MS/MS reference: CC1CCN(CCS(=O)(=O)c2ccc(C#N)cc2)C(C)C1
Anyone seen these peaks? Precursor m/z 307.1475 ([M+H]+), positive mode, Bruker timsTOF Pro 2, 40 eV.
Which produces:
98.0968;774 = C6H12N+ | 126.1282;1000 = C8H16N+ | 140.1438;157 = C9H18N+ | 165.9964;83 = C7H4NO2S+ | 223.0544;288 = C10H11N2O2S+ | 307.1473;84 = C16H23N2O2S+
Collision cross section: 173.0
